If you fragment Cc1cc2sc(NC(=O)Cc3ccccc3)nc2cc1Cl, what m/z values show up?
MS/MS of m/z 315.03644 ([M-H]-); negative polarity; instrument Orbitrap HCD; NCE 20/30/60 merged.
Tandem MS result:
"196.99434","1.00" C8H6ClN2S-; "315.03539","0.36" C16H12ClN2OS-; "169.98353","0.09" C7H5ClNS-; "161.01772","0.02" C8H5N2S-
